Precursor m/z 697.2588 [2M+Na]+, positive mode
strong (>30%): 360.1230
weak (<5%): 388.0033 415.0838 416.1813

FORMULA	C18H16FN5O
PRECURSOR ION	C36H32F2N10NaO2+
FRAGMENTS	360.1230 C18H16FN5NaO+
RDBE	13
INSTRUMENT	Bruker timsTOF Pro 2
COLLISION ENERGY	40 eV
CCS	251.7
